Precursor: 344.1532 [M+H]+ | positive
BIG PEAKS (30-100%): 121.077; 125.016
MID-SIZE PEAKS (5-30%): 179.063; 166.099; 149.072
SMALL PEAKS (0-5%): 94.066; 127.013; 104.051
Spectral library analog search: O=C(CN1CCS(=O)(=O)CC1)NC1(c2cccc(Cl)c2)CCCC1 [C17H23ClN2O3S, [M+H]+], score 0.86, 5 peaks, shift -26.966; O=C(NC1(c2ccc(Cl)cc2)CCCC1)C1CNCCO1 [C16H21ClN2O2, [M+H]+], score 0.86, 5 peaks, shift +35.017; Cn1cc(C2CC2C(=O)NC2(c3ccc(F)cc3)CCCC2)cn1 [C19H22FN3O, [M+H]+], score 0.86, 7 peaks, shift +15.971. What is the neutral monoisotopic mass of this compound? 343.1451. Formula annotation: C19H22ClN3O. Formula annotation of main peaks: 179.063 C11H12Cl+; 149.072 C8H9N2O+; 125.016 C7H6Cl+. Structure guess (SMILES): O=C(NC1(c2ccc(Cl)cc2)CCCC1)C1CCCc2[nH]cnc21. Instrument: Bruker timsTOF Pro 2. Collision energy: 40 eV. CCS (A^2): 187.4.
